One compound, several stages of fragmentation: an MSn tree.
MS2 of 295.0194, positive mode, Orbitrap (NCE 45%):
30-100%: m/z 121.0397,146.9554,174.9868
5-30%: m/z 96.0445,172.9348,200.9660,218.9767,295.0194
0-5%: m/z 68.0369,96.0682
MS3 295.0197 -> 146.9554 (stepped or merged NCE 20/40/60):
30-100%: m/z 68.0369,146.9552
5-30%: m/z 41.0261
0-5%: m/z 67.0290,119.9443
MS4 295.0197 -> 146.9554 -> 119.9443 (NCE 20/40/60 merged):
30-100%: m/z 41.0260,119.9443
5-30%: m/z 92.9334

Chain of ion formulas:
C11H12BrN4O+ -(C8H8N2O)-> C3H4BrN2+ -(CHN)-> C2H3BrN+
ADDUCT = [M+H]+
FORMULA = C11H11BrN4O
SMILES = CCn1cc(Br)c(C(=O)Nc2cccnc2)n1
